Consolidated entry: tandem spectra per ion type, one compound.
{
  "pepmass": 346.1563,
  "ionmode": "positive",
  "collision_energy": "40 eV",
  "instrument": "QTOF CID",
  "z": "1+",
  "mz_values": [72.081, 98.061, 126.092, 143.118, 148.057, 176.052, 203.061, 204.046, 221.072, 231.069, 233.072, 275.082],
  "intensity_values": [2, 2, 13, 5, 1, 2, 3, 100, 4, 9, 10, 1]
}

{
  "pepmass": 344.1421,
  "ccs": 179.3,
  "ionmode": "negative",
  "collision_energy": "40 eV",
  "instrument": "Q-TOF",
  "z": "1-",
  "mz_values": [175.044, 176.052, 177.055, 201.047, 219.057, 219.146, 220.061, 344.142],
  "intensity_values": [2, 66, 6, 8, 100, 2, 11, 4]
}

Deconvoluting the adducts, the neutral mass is 345.1490 from 346.1563 as [M+H]+; 345.1494 from 344.1421 as [M-H]-.
Q: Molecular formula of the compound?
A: C18H20FN3O3
Q: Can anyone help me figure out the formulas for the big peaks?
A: from the [M-H]- precursor, 219.057 C11H8FN2O2-; 201.047 C11H6FN2O-; 176.052 C10H7FNO-
Q: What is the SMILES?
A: O=c1c(C(=O)NCCC(=O)N2CCCC2)c[nH]c2c(C)cc(F)cc12
